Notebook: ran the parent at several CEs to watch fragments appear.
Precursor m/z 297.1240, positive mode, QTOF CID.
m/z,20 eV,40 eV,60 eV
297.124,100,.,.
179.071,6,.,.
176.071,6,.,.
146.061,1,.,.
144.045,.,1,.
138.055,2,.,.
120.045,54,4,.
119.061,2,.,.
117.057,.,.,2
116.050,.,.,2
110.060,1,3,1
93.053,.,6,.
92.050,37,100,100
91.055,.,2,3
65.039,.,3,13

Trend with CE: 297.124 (C17H17N2O3+) dominant early, 92.050 (C6H6N+) dominant late.
1. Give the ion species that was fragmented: [M+H]+
2. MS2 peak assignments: 120.045 C7H6NO+, 92.050 C6H6N+
3. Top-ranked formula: C17H16N2O3
4. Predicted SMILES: COC(=O)c1ccc2c(c1)CN(C(=O)c1ccc(C)cn1)C2
